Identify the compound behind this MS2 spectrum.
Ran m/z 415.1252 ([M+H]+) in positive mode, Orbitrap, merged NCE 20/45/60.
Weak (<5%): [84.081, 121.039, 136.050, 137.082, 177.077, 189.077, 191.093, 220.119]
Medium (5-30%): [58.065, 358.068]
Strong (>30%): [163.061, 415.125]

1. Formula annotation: C17H18ClF3N6O
2. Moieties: tertiary amine, aniline nitrogen, urea, benzene ring, piperazine, pyrimidine, trifluoromethyl
3. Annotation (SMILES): C(=O)(Nc1cnc(N2CCN(C)CC2)nc1)Nc1ccc(Cl)c(C(F)(F)F)c1
